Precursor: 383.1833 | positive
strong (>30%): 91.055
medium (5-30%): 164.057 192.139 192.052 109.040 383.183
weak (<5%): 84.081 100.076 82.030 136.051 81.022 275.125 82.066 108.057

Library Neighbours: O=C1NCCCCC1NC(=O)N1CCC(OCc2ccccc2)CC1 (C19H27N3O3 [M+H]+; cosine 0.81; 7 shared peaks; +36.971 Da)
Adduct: [M+H]+
Neutral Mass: 382.1753
Formula: C19H22N6O3
Groups: amide; benzene ring; piperidine; pyrazole
Smiles: Cn1ncc2c(=O)n(CC(=O)N3CCC(OCc4ccccc4)CC3)nnc21
Name: 3-{2-[4-(benzyloxy)piperidin-1-yl]-2-oxoethyl}-7-methyl-3H,4H,7H-pyrazolo[3,4-d][1,2,3]triazin-4-one
Instrument: Bruker timsTOF Pro 2
Collision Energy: stepped 20/40/60 eV
Ccs: 187.9
